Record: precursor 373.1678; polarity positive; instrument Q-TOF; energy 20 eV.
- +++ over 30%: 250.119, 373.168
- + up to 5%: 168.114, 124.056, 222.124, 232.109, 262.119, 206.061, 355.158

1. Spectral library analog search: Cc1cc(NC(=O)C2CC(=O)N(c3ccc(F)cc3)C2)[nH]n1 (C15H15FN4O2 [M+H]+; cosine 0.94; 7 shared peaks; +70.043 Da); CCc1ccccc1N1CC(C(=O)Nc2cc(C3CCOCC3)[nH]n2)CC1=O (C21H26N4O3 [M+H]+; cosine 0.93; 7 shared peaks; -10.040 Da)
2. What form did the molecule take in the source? [M+H]+
3. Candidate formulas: C19H21FN4O3 (+2.0 ppm), C14H21F5N4O2 (+5.5 ppm), C27H20N2 (-5.7 ppm), C14H27F3N4S2 (-6.4 ppm); 82 CHNOPSFCl formulas within 10 ppm
4. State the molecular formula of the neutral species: C19H21FN4O3
5. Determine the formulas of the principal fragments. 250.119 C12H16N3O3+, 124.056 C7H7FN+
6. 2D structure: O=C(Nc1cc(C2CCOCC2)[nH]n1)C1CC(=O)N(c2ccc(F)cc2)C1
7. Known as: 1-(4-fluorophenyl)-N-[5-(oxan-4-yl)-1H-pyrazol-3-yl]-5-oxopyrrolidine-3-carboxamide
